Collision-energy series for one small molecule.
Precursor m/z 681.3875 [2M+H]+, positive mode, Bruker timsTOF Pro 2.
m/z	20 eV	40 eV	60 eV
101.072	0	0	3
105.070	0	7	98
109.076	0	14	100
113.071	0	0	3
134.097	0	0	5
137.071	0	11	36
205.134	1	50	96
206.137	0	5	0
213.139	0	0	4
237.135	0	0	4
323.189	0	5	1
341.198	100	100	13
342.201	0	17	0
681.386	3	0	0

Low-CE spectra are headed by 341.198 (C19H25N4O2+); high-CE spectra are headed by 109.076 (C6H9N2+).
1. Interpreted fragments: 341.198 C19H25N4O2+; 205.134 C12H17N2O+; 137.071 C7H9N2O+; 109.076 C6H9N2+; 105.070 C8H9+
2. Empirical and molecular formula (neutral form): C19H24N4O2
3. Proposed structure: Cc1ccc(CN2CCC(NC(=O)Cc3c(C)n[nH]c3C)C2=O)cc1
